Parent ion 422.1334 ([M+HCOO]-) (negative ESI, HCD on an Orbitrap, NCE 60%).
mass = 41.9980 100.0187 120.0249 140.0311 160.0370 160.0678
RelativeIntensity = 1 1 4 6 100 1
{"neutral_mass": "377.1351", "formula": "C19H18F3N3O2", "precursor_ion": "C20H19F3N3O4-", "fragments": "140.0311 C7H4F2N-, 120.0249 C7H3FN-", "smiles": "O=C(NCC1CC(=O)N(c2ccccc2)C1)Nc1ccccc1C(F)(F)F"}
